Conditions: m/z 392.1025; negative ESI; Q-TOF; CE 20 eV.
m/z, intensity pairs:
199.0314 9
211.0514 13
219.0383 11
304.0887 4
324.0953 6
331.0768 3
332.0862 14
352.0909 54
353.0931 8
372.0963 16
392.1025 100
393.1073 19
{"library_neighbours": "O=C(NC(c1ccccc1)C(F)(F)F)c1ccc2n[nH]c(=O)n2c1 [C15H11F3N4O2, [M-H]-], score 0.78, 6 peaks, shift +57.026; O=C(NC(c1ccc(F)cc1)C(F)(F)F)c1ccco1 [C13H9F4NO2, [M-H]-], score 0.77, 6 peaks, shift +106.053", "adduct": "[M-H]-", "candidate_formulas": "C19H15F4N3O2 (-0.7 ppm), C17H20F4NO3P (-4.9 ppm), C18H17F2N3O5 (-9.8 ppm); 149 CHNOPSFCl formulas within 10 ppm", "formula": "C19H15F4N3O2", "groups": "amide, benzene ring, pyrazole, trifluoromethyl, aryl fluoride", "smiles": "Cc1ccc(-n2[nH]c(C(=O)NC(c3ccc(F)cc3)C(F)(F)F)cc2=O)cc1"}
